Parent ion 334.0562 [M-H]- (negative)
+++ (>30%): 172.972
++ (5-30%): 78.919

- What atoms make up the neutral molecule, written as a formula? C15H18BrN3O
- Record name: 3-(4-bromo-3,5-dimethyl-1H-pyrazol-1-yl)-N-phenylbutanamide
- Structure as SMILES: c1(Br)c(C)nn(C(C)CC(=O)Nc2ccccc2)c1C
- MS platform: Bruker timsTOF Pro 2
- Which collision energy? 40 eV
- Collision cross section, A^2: 177.0
